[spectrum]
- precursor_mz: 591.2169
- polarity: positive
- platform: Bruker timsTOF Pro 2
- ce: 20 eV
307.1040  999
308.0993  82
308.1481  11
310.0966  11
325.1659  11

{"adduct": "[2M+Na]+", "formula": "C14H15F3N2O"}
